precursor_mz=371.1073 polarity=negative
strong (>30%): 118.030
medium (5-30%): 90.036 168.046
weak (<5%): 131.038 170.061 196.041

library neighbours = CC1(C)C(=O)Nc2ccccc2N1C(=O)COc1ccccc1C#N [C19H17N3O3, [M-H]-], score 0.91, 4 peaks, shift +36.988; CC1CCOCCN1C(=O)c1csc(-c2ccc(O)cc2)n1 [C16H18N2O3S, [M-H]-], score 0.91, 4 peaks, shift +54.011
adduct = [M-H]-
formula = C19H20N2O4S
fragments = 168.046 C11H6NO-; 118.030 C7H4NO-; 90.036 C6H4N-
rdbe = 11
smiles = CS(=O)C1(CNC(=O)c2ccc(COc3ccccc3C#N)o2)CCC1
instrument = Bruker timsTOF Pro 2
collision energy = 60 eV
ccs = 192.8
